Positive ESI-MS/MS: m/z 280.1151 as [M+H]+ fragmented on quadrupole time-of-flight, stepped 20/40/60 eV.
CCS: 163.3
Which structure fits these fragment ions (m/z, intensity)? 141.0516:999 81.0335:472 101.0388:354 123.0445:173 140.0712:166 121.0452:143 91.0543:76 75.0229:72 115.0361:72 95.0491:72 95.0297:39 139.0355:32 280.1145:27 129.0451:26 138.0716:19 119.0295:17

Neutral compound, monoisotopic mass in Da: 279.1071
Deduce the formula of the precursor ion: C15H16F2NO2+
Annotate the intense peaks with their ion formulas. 141.0516 C8H7F2+; 140.0712 C7H10NO2+; 123.0445 C7H7O2+; 121.0452 C8H6F+; 101.0388 C8H5+; 91.0543 C7H7+; 81.0335 C5H5O+; 75.0229 C6H3+
The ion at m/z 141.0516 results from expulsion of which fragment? C7H9NO2
Is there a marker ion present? 91.0543 = benzyl/tropylium
Which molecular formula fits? C15H15F2NO2
From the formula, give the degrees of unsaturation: 8
Tentative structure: CC(NC(=O)CCc1ccco1)c1ccc(F)c(F)c1
